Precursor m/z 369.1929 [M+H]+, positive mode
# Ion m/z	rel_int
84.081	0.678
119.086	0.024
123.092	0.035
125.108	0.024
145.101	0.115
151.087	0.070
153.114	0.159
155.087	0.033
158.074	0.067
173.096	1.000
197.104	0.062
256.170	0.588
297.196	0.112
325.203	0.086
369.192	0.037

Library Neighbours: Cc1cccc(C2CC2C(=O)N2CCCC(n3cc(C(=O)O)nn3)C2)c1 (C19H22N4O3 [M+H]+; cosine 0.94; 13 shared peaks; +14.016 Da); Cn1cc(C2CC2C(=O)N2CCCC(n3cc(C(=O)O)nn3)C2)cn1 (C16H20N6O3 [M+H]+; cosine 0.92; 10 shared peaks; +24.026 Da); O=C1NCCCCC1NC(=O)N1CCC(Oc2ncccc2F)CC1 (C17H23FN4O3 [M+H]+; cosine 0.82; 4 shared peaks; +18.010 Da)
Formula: C20H24N4O3
Smiles: Cc1ccc(C2CC2C(=O)N2CCCC(n3cc(C(=O)O)nn3)C2)cc1C
Instrument: Bruker timsTOF Pro 2
Collision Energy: 20 eV
Ccs: 197.4
